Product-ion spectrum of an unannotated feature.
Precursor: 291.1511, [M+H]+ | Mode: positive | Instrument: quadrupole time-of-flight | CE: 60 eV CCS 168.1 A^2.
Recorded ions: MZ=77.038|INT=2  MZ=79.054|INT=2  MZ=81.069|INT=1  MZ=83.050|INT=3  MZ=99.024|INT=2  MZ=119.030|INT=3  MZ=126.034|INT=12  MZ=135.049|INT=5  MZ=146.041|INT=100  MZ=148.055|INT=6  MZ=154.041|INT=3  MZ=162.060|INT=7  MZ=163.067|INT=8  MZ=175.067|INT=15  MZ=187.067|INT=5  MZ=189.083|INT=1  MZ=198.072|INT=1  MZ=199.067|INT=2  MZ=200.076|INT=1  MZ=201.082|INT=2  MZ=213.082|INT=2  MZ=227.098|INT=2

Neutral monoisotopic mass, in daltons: 290.1431. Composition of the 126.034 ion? C9H4N+. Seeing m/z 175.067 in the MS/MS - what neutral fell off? C6H12O2. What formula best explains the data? C16H19FN2O2. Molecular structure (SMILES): OC(CNc1ccc2ccc(F)cc2n1)C1CCOCC1. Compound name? 2-[(7-fluoroquinolin-2-yl)amino]-1-(oxan-4-yl)ethan-1-ol.
